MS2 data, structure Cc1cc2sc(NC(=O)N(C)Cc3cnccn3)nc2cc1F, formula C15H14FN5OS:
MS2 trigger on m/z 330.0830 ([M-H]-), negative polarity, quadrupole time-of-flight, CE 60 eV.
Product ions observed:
strong (>30%): 166.013 [C8H5FNS-] 180.016 [C8H5FN2S-]
medium (5-30%): 79.031 93.046 118.039 [C6H4N3-] 144.999 154.012 [C7H5FNS-] 181.023 [C8H6FN2S-]
weak (<5%): 103.030 [C6H3N2-] 106.041 [C5H4N3-] 132.998 134.005 179.009 [C8H4FN2S-] 182.007 206.024 239.074
Ion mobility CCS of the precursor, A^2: 179.8
